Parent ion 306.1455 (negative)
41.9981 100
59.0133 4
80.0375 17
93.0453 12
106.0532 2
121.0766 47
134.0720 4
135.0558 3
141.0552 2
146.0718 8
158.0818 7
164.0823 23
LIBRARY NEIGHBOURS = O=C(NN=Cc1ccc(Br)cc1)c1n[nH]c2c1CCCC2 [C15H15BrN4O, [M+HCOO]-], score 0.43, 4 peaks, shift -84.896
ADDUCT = [M-H]-
CANDIDATE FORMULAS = C13H23F2N3OS (-0.7 ppm), C15H21N3O4 (-1.4 ppm), C9H22N7O3P (+2.0 ppm), C15H27ClFNS (-2.9 ppm); 9 CHNOPSFCl formulas within 5 ppm
FORMULA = C15H21N3O4
FRAGMENTS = 164.0823 C8H10N3O-, 158.0818 C7H12NO3-, 146.0718 C8H8N3-, 134.0720 C7H8N3-, 121.0766 C7H9N2-, 93.0453 C5H5N2-, 80.0375 C4H4N2-, 41.9981 CNO-
SMILES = O=C(O)CC1(NC(=O)C2CCc3cncn3C2)CCCOC1
INSTRUMENT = Orbitrap ID-X
COLLISION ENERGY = NCE 60%
